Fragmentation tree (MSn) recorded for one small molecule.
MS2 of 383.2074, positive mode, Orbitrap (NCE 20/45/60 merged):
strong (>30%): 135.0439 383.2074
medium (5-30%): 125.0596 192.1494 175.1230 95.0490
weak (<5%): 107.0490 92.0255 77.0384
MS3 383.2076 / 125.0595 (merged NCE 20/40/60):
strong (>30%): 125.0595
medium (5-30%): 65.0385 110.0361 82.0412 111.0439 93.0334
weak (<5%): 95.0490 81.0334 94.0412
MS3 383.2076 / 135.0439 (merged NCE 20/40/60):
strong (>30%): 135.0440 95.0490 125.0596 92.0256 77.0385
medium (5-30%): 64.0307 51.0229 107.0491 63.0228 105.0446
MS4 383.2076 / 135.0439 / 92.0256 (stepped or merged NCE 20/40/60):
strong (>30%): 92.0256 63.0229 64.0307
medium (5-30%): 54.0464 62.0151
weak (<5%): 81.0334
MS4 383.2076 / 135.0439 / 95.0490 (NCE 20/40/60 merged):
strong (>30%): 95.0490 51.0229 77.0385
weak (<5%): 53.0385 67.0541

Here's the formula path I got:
C21H27N4O3+, minus C13H20N4O gives C8H7O2+, minus C2H3O gives C6H4O+
C21H27N4O3+, minus C13H20N4O gives C8H7O2+, minus C2O gives C6H7O+
- What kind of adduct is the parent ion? [M+H]+
- what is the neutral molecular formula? C21H26N4O3
- What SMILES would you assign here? COc1cccc(C(=O)NCC(=O)NCC2CCN(c3ccncc3)CC2)c1
